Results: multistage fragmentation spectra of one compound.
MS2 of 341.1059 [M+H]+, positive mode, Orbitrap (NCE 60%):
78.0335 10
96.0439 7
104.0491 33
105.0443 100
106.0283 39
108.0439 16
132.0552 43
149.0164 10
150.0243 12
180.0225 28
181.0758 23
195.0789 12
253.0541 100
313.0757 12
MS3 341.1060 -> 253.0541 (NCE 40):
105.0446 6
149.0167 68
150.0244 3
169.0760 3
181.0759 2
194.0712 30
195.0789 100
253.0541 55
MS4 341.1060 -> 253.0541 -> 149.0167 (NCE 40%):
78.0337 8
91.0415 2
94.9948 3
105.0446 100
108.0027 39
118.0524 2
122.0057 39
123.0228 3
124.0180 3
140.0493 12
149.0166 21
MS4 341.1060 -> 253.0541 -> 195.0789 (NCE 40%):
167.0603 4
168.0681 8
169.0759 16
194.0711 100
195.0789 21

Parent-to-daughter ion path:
C17H17N4O2S+ -(C4H8O2)-> C13H9N4S+
Formula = C17H16N4O2S
Smiles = CCOC(=O)CSc1nnc(-c2cccnc2)n1-c1ccccc1
